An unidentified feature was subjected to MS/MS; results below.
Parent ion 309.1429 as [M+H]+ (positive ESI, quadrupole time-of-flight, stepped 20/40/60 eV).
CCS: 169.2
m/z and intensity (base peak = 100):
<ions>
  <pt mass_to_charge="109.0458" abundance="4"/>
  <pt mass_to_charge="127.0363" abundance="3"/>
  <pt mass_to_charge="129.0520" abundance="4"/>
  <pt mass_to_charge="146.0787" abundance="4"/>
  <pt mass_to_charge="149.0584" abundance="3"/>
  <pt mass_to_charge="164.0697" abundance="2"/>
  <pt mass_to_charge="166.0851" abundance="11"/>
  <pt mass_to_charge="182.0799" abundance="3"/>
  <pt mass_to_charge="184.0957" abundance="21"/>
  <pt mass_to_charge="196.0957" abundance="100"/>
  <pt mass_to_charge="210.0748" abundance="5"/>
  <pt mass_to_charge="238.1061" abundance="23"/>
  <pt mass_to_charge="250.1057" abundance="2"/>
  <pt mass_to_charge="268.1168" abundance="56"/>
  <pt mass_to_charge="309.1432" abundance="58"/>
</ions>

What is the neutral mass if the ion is [M+H]+? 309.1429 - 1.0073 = 308.1356 Da.
formula_candidates=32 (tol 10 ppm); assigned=C13H19F3N2O3; error=+2.7 ppm; rdbe=4
Annotated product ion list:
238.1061 C10H15F3NO2+, loss of C3H5NO
210.0748 C8H11F3NO2+, loss of C5H9NO
196.0957 C10H14NO3+, loss of C3H6F3N
166.0851 C9H12NO2+, loss of C4H8F3NO
146.0787 C7H10F2N+, loss of C6H10FNO3
129.0520 C4H8F3O+, loss of C9H12N2O2
109.0458 C4H7F2O+, loss of C9H13FN2O2
Assigned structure CC(=O)N1CC(C(=O)N2CCCC(O)(C(F)(F)F)CC2)C1; molecular formula C13H19F3N2O3.
